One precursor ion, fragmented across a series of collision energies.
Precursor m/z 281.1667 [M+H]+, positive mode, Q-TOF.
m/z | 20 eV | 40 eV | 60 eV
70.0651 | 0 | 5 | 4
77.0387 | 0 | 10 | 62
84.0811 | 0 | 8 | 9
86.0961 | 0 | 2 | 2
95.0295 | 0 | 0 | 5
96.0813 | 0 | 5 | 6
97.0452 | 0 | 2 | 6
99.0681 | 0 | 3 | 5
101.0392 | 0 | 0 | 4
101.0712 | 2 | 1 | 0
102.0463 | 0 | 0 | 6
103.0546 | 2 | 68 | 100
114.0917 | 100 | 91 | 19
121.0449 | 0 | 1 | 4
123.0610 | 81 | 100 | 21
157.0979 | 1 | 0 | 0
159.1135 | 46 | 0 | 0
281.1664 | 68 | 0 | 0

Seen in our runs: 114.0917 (C6H12NO+) tops the low-energy scan, 103.0546 (C8H7+) tops the high-energy scan.
Q: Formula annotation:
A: C15H21FN2O2
Q: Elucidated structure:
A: CC1CN(CC(=O)NC(C)c2ccc(F)cc2)CCO1
